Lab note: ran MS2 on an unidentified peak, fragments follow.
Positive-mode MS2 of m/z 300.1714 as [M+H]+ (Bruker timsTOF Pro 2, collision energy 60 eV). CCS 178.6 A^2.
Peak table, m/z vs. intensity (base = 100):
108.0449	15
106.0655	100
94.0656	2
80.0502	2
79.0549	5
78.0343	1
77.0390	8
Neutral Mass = 299.1634
Fragments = 108.0449 C6H6NO+, 106.0655 C7H8N+, 77.0390 C6H5+
Formula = C17H21N3O2
Rdbe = 9
Smiles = CC(C)C(=O)Nc1ccc(CNC(=O)c2cccn2C)cc1
